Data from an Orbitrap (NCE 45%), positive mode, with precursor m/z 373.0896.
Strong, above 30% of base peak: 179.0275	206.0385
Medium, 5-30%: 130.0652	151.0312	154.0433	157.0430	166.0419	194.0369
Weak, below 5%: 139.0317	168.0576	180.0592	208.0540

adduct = [M+H]+
neutral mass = 372.0812
formula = C18H17ClN4OS
groups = amide; benzene ring; pyrazole; thiazole; aryl chloride
smiles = CCc1csc(-n2cc(C(=O)N3CCc4c(Cl)cccc4C3)cn2)n1
